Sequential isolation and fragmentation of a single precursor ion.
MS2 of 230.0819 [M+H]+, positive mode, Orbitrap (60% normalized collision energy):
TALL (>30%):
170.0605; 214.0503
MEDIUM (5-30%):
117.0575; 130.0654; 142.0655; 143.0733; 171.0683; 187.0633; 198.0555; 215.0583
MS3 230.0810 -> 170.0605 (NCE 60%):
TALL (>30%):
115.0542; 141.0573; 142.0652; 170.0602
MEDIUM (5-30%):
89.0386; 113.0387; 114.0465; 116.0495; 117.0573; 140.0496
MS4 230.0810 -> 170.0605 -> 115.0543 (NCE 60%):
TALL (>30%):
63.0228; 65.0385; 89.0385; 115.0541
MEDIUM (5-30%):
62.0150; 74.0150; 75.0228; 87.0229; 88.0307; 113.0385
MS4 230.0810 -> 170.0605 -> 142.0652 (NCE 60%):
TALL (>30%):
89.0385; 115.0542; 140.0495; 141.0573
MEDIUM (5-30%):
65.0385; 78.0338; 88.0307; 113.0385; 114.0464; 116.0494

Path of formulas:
C13H12NO3+ -(C2H4O2)-> C11H8NO+ -(C2HNO)-> C9H7+
C13H12NO3+ -(C2H4O2)-> C11H8NO+ -(CO)-> C10H8N+
Question: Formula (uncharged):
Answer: C13H11NO3
Question: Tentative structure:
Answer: COc1ccc(C(=O)O)cc1-c1ccccn1
